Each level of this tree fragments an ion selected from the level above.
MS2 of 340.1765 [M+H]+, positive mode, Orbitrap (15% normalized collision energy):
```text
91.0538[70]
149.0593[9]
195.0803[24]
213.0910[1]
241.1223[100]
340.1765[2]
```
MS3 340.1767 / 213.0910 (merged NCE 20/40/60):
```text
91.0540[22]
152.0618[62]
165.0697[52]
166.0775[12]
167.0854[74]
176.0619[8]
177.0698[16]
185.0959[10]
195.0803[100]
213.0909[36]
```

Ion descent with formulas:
C18H22N5O2+, minus C4H9N5 gives C14H13O2+
{"formula": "C18H21N5O2", "smiles": "CCOc1cc(CNc2nnnn2C)ccc1OCc1ccccc1"}
